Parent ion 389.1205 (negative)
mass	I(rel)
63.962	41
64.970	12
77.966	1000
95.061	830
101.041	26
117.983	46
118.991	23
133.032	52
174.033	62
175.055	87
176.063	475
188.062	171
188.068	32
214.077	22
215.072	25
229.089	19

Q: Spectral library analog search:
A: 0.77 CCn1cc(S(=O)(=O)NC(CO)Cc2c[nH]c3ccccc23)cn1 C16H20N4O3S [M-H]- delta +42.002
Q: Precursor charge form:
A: [M-H]-
Q: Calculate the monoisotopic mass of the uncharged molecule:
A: 390.1274
Q: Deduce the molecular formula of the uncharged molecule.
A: C17H19FN6O2S
Q: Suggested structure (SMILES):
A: CCn1cc(S(=O)(=O)NC2CCc3nnc(-c4ccc(F)cc4)n3C2)cn1
Q: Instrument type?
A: Bruker timsTOF Pro 2
Q: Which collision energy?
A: 60 eV
Q: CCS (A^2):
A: 190.1
